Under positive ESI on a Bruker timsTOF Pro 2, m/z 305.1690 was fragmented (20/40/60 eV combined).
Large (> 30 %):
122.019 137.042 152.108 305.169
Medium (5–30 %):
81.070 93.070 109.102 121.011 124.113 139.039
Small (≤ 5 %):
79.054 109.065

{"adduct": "[M+H]+", "formula": "C17H24N2OS", "fragments": "152.108 C9H14NO+, 137.042 C8H9S+, 124.113 C8H14N+, 122.019 C7H6S+, 121.011 C7H5S+, 109.102 C8H13+, 93.070 C7H9+, 81.070 C6H9+", "groups": "amide, secondary amine, thioether, benzene ring, piperidine, pyrrolidine", "smiles": "c1(CNC(=O)CC2CC3CCC(C2)N3)ccc(SC)cc1"}
